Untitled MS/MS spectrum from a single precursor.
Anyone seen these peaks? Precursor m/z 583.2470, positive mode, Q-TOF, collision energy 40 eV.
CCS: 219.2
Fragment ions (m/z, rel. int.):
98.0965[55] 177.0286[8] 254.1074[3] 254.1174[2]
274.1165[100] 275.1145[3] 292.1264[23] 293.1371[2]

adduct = [2M+H]+
neutral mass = 291.1195
fragments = 292.1264 C12H17F3N3O2+; 274.1165 C12H15F3N3O+; 98.0965 C6H12N+
formula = C12H16F3N3O2
smiles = Cc1[nH]nc(C(F)(F)F)c1C(=O)N1CCCC(C)(O)C1
